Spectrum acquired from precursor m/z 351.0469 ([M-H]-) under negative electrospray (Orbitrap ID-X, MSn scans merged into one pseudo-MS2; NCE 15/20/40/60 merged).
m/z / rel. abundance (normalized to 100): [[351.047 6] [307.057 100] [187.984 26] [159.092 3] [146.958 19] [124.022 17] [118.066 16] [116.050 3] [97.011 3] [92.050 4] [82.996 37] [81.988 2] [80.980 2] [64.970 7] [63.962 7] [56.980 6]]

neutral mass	352.0551
fragments	307.057 C14H15N2O2S2-; 187.984 C6H6NO2S2-; 146.958 C4H3O2S2-; 118.066 C8H8N-; 82.996 C4H3S-
neutral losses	CO2 (carbon dioxide) to 307.057
formula	C15H16N2O4S2
rdbe	9
groups	carboxylic acid; aniline nitrogen; sulfonamide; benzene ring; piperazine; thiophene
smiles	O=C(O)c1cc(S(=O)(=O)N2CCN(c3ccccc3)CC2)cs1
